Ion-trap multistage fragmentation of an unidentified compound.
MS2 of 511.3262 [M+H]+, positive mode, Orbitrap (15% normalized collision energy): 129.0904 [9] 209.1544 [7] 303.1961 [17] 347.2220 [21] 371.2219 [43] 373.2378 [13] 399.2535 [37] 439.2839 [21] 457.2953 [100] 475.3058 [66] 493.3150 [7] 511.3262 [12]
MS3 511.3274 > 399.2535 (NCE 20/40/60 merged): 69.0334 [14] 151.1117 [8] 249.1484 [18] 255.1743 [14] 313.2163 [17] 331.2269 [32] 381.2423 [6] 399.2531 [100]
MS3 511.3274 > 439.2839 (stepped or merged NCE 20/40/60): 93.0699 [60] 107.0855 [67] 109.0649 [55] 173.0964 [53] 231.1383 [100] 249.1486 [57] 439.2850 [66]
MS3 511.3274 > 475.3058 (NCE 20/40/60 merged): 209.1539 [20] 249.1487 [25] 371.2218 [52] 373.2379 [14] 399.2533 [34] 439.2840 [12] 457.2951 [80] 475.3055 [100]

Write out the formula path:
C28H47O8+ -(C3H12O4)-> C25H35O4+
C28H47O8+ -(H8O4)-> C28H39O4+
C28H47O8+ -(H4O2)-> C28H43O6+
1. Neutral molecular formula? C28H46O8
2. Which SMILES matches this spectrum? CC(CC(O)C(C)(O)C1CCC2(O)C3=CC(=O)C4CC(O)C(O)CC4(C)C3CCC12C)C(C)(O)CO
